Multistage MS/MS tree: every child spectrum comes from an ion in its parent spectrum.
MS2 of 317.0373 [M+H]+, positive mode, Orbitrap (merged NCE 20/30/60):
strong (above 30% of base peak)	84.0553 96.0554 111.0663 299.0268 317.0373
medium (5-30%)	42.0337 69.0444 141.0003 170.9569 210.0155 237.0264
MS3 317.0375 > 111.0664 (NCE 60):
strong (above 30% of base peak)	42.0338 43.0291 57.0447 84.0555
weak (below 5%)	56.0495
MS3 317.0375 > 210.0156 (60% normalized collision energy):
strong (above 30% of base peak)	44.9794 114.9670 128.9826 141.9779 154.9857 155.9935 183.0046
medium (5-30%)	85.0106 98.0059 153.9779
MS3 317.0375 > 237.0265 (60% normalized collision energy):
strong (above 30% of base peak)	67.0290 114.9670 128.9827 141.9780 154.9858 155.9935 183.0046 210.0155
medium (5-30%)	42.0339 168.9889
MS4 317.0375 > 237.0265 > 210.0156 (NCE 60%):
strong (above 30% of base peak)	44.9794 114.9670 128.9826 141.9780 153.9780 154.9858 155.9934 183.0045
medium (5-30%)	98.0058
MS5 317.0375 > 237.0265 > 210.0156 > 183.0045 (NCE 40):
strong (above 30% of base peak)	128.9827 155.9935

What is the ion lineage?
C10H13N4O4S2+ -(C6H6O4S2)-> C4H7N4+
C10H13N4O4S2+ -(CH4O4)-> C9H9N4S2+ -(CHN)-> C8H8N3S2+ -(CHN)-> C7H7N2S2+
- Molecular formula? C10H12N4O4S2
- Propose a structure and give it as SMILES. Cc1csc(C(=O)O)c1S(=O)(=O)NCc1nncn1C
